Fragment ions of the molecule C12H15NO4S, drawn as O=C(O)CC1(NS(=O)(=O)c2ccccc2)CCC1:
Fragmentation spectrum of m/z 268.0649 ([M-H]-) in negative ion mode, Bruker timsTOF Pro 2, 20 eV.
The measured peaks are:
TALL: 156.0130 [C6H6NO2S-] | MEDIUM: 208.0440 [C10H10NO2S-] 224.0754 [C11H14NO2S-] 268.0660 [C12H14NO4S-]
CCS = 156.3
